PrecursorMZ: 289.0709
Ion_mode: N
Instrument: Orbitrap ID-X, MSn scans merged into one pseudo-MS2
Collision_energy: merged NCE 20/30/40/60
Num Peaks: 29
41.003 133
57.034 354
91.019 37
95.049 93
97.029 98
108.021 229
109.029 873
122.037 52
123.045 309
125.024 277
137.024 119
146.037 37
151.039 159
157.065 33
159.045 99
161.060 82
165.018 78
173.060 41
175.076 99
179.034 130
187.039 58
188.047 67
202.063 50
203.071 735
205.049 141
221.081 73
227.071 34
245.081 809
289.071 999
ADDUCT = [M-H]-
PRECURSOR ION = C15H13O6-
FORMULA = C15H14O6
RDBE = 9
NP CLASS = Shikimates and Phenylpropanoids; Flavonoids; Flavan-3-ols
GROUPS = phenol, alcohol, benzene ring
SMILES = Oc1cc(O)c2c(c1)OC(c1ccc(O)c(O)c1)C(O)C2
